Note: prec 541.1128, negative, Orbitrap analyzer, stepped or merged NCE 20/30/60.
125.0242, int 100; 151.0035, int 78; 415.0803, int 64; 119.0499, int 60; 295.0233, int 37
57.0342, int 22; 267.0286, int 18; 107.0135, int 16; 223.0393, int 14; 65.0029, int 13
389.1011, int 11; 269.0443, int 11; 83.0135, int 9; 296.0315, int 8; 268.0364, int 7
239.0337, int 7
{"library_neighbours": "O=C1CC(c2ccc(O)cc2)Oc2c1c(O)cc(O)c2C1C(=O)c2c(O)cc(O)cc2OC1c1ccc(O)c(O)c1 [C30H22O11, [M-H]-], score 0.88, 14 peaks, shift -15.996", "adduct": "[M-H]-", "formula": "C30H22O10", "fragments": "415.0803 C24H15O7-, 151.0035 C7H3O4-, 125.0242 C6H5O3-", "rdbe": "20", "class": "Flavonoids / Biflavonoids and polyflavonoids", "np_class": "Shikimates and Phenylpropanoids > Flavonoids > Flavanones", "smiles": "O=C1CC(c2ccc(O)cc2)Oc2c1c(O)cc(O)c2C1C(=O)c2c(O)cc(O)cc2OC1c1ccc(O)cc1", "main_family": "Clusiaceae"}
